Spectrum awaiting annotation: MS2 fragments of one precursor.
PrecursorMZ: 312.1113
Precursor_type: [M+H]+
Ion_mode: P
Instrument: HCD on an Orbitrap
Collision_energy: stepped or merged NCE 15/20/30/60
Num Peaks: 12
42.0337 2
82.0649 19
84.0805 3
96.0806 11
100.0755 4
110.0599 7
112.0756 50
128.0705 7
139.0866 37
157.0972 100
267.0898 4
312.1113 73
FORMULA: C14H18ClN3O3
SMILES: NC(=O)C1(O)CCCN(CC(=O)Nc2ccccc2Cl)C1
